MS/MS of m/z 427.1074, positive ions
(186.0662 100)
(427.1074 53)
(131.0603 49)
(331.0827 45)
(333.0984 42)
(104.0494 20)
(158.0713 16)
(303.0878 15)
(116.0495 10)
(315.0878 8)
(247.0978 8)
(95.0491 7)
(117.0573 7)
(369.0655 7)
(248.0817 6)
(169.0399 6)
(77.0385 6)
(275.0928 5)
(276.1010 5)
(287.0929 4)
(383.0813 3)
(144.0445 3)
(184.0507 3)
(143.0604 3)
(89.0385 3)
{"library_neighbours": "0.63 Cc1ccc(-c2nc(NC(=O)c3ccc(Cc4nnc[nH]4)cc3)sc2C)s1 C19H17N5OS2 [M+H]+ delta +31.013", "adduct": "[M+H]+", "candidate_formulas": "C20H18N4O5S (+0.8 ppm), C28H17ClF2 (+3.4 ppm), C21H19FN4OS2 (+4.0 ppm), C20H21ClF2N2O2S (+4.9 ppm); 135 CHNOPSFCl formulas within 5 ppm", "formula": "C20H18N4O5S", "precursor_ion": "C20H19N4O5S+", "diagnostic_ions": "77.0385 = phenyl", "smiles": "c1cccc(-n2nc(S(C)(=O)=O)c3c(=O)[nH]c(-c4cccc(OC)c4OC)nc32)c1", "name": "6-(2,3-dimethoxyphenyl)-3-(methylsulfonyl)-1-phenyl-1,5-dihydro-4H-pyrazolo[3,4-d]pyrimidin-4-one", "instrument": "Orbitrap ID-X, MSn scans merged into one pseudo-MS2", "collision_energy": "stepped or merged NCE 20/40/45/60"}
